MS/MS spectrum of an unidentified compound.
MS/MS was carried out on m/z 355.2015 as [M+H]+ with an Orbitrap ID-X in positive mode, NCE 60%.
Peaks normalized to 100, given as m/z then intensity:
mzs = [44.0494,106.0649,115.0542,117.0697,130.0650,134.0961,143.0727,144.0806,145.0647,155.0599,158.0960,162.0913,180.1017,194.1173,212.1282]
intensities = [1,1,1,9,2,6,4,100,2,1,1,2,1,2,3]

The [M+H]+ assignment implies a neutral mass of 355.2015 - 1.0073 = 354.1942 Da.
Mass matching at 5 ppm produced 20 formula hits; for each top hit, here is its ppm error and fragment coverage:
C21H26N2O3 -0.3 ppm, 100%
C16H27ClN6O +2.1 ppm, 97%
C14H26N8OS -2.3 ppm, 97%
C15H27N6O2P +2.6 ppm, 97%
C18H27FN2O4 -3.6 ppm, 99%
Chosen: C21H26N2O3. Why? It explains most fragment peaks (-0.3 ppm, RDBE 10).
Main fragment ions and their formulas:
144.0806 C10H10N+, loss of C11H17NO3
143.0727 C10H9N+, loss of C11H18NO3
134.0961 C9H12N+, loss of C12H15NO3
117.0697 C9H9+, loss of C12H18N2O3
Give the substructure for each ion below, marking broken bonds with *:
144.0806 *CCc1c(*)[nH]c2ccccc12
143.0727 *CCc1c(*)[nH]c2ccccc12
Compound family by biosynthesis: Alkaloids > Tryptophan alkaloids
Occurrence, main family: Apocynaceae
The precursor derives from .beta.-Yohimbine (C21H26N2O3), SMILES COC(=O)C1C(O)CCC2CN3CCc4c([nH]c5ccccc45)C3CC21.
